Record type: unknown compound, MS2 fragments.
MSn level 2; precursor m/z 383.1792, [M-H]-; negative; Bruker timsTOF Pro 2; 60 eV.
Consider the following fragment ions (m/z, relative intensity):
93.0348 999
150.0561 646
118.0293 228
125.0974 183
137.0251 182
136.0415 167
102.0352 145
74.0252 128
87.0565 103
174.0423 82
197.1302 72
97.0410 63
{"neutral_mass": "384.1861", "formula": "C19H26F2N2O4", "rdbe": "7", "groups": "amide, alcohol, benzene ring", "smiles": "CC(O)(CNC(=O)CNC(=O)c1ccccc1OC(F)F)C1CCCCC1"}
